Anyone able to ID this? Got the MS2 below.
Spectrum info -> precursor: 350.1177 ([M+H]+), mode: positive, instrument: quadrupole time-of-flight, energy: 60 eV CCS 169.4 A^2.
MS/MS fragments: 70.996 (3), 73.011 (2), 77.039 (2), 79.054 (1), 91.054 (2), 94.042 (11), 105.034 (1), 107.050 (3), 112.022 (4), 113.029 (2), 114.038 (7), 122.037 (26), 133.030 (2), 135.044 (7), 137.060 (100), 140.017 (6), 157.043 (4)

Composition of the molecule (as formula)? C16H19N3O4S. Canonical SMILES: COc1cc(CNC(=O)c2sc(C)nc2C)ccc1OCC(N)=O. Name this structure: N-{[4-(carbamoylmethoxy)-3-methoxyphenyl]methyl}-2,4-dimethyl-1,3-thiazole-5-carboxamide.
